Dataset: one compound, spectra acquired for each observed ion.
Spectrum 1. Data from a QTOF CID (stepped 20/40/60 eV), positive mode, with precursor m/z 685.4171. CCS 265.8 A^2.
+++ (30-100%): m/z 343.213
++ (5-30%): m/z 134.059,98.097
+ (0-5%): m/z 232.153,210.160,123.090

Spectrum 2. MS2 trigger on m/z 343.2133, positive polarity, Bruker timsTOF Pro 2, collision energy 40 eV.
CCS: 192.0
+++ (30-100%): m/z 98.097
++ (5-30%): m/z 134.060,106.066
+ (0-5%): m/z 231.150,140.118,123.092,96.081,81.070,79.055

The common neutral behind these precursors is 342.2049 from 685.4171 as [2M+H]+; 342.2060 from 343.2133 as [M+H]+.
Formula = C19H26N4O2
Fragments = from the [M+H]+ precursor, 134.060 C8H8NO+, 106.066 C7H8N+, 98.097 C6H12N+
Smiles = Cc1ccc(CC(=O)N2CCCCCC2c2noc(C(C)C)n2)cn1
